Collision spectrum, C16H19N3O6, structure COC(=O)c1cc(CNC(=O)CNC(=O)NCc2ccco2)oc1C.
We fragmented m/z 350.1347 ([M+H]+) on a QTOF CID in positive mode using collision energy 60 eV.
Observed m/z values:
S 30-100%:
121.028 [C7H5O2+]
M 5-30%:
65.038 [C5H5+] / 81.033 [C5H5O+] / 93.034 [C6H5O+] / 94.035 / 153.056 [C8H9O3+]
W 0-5%:
79.018 [C5H3O+] / 93.047 [C5H5N2+] / 123.041
CCS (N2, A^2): 190.0
